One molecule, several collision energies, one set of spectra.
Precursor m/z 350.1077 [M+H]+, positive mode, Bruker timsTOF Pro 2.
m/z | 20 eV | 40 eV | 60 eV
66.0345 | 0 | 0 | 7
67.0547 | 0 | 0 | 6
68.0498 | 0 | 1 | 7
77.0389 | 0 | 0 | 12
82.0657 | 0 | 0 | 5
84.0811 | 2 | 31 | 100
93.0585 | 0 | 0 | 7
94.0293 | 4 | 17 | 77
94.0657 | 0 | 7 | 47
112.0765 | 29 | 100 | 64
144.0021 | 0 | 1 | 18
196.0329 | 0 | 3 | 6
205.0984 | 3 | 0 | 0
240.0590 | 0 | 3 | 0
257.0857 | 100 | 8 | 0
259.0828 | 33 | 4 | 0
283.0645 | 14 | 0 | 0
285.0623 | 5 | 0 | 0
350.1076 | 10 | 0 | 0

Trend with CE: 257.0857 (C12H15ClFN2O+) dominant early, 84.0811 (C5H10N+) dominant late.
1. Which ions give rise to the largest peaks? 283.0645 C13H13ClFN2O2+, 257.0857 C12H15ClFN2O+, 144.0021 C6H4ClFN+, 112.0765 C6H10NO+, 94.0293 C5H4NO+, 84.0811 C5H10N+, 77.0389 C6H5+
2. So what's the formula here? C17H17ClFN3O2
3. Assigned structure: [nH]1cccc1C(=O)N1CCC(C(=O)Nc2ccc(F)c(Cl)c2)CC1
4. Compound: N-(3-chloro-4-fluorophenyl)-1-(1H-pyrrole-2-carbonyl)piperidine-4-carboxamide
